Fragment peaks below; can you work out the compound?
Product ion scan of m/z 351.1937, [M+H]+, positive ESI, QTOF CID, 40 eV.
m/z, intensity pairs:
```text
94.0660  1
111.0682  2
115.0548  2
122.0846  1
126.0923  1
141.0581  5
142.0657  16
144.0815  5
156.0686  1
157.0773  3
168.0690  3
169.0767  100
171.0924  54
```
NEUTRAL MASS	350.1855
FORMULA	C19H22N6O
SMILES	COC1CN(Cc2ccc(-c3ccccn3)nc2)CC1c1cn(C)nn1
